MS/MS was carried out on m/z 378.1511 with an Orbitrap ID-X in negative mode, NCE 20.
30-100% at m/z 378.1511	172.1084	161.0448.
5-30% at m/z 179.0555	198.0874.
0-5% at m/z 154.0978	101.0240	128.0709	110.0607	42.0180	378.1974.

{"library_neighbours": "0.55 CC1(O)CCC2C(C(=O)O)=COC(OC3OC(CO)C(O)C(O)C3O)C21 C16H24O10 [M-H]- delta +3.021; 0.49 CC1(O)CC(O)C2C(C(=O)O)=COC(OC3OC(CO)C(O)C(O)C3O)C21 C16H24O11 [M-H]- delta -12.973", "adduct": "[M-H]-", "formula": "C14H25N3O9", "fragments": "179.0555 C6H11O6-, 172.1084 C7H14N3O2-, 161.0448 C6H9O5-", "groups": "carboxylic acid; alcohol; primary amine", "smiles": "CC1OC(OC2C(O)C(O)C(O)C(O)C2O)C(N)CC1N=C(N)C(=O)O", "name": "Kasuminl"}
